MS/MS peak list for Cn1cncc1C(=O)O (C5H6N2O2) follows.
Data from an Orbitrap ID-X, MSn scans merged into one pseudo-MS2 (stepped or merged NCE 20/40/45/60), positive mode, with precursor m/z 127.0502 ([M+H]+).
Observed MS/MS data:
# TALL (30-100%)
127.050 [C5H7N2O2+]
# MEDIUM (5-30%)
42.034, 56.049, 83.060 [C4H7N2+]
# SHORT (0-5%)
54.034, 81.044 [C4H5N2+], 95.024 [C4H3N2O+], 113.034 [C4H5N2O2+]
